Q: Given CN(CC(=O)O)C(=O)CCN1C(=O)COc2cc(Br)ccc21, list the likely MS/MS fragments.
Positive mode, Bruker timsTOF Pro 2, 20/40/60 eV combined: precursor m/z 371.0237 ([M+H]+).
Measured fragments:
105.057:4[C7H7N+] 126.056:5[C6H8NO2+] 133.053:4[C8H7NO+] 154.950:8[C6H4Br+] 184.960:17[C7H6BrO+] 203.058:11 211.971:75[C8H7BrNO+] 239.966:61[C9H7BrNO2+] 281.976:100[C11H9BrNO3+] 371.025:6[C14H16BrN2O5+]
Ion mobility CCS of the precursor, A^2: 175.8
